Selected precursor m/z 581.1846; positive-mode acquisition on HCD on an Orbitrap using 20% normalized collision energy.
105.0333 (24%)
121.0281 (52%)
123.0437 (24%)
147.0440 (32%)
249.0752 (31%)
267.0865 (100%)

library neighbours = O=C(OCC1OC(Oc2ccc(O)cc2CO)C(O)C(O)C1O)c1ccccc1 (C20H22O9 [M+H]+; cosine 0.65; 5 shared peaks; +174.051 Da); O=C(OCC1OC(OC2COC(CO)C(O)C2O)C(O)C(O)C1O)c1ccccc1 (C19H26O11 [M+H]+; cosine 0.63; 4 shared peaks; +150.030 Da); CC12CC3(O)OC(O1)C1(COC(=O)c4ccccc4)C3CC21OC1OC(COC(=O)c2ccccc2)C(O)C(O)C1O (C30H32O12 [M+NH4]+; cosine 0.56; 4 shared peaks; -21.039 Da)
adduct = [M+H]+
neutral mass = 580.1792
formula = C27H32O14
fragments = 267.0865 C13H15O6+, 249.0752 C13H13O5+, 147.0440 C9H7O2+, 123.0437 C7H7O2+, 121.0281 C7H5O2+, 105.0333 C7H5O+
class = Organooxygen compounds / Carbohydrates and carbohydrate conjugates
groups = ester; phenol; alcohol; glycoside; benzene ring
smiles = O=C(OCC1OC(Oc2ccc(O)cc2COC(=O)C2(O)C(O)CCC(O)C2O)C(O)C(O)C1O)c1ccccc1
